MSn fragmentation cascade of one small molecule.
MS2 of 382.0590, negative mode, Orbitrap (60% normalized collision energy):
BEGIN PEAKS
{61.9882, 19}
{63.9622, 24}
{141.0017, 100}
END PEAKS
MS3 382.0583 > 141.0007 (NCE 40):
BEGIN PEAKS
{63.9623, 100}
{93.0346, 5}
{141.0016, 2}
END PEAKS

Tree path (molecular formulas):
C17H17FNO4S2- -(C11H12FNO2S)-> C6H5O2S-
Adduct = [M-H]-
Formula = C17H18FNO4S2
Smiles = O=S(=O)(c1ccccc1)C1CCN(S(=O)(=O)Cc2cccc(F)c2)C1
